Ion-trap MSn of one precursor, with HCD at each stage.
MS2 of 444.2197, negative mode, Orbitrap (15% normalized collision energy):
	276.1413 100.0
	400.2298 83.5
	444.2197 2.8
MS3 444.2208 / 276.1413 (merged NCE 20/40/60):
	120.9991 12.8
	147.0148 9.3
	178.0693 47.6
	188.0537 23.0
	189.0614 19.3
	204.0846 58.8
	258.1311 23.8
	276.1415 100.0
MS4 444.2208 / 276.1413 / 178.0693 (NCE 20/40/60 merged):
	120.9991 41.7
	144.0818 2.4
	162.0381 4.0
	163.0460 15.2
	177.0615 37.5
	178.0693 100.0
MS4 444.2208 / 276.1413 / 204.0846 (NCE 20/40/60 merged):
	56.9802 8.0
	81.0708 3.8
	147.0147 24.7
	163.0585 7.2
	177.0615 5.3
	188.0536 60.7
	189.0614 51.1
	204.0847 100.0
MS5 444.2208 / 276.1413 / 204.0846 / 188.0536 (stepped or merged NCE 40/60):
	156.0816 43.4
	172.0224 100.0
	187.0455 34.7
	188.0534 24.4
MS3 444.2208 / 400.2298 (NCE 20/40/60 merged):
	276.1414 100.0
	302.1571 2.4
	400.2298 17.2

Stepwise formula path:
C25H34NO4S-, minus C9H12O3 gives C16H22NOS-, minus C6H10O gives C10H12NS-
C25H34NO4S-, minus C9H12O3 gives C16H22NOS-, minus C4H8O gives C12H14NS-, minus CH4 gives C11H10NS-
C25H34NO4S-, minus CO2 gives C24H34NO2S-
ADDUCT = [M-H]-
FORMULA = C25H35NO4S
CLASS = Thiophene carboxylic acids and derivatives
SMILES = CC1CCC(C(=O)N(c2cc(C#CC(C)(C)C)sc2C(=O)O)C2CCC(O)CC2)CC1
NAME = Lomibuvir
